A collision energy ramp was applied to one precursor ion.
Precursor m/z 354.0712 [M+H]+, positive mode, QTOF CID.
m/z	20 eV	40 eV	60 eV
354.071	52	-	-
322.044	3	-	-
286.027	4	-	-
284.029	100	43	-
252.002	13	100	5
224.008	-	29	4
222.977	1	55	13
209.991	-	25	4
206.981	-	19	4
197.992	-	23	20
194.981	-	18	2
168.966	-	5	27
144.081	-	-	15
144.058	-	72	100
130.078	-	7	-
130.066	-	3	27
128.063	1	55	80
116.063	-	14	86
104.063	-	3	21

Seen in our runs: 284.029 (C12H15BrNO2+) tops the low-energy scan, 144.058 (C10H8O+) tops the high-energy scan.
Question: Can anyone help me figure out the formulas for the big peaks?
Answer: 284.029 C12H15BrNO2+; 252.002 C11H11BrNO+; 224.008 C10H11BrN+; 222.977 C10H8BrO+; 209.991 C9H9BrN+; 206.981 C10H8Br+; 197.992 C8H9BrN+; 194.981 C9H8Br+
Question: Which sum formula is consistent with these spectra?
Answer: C16H20BrNO3
Question: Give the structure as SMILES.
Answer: CCCC(=O)N1CC(C(=O)OC)C(c2ccc(Br)cc2)C1
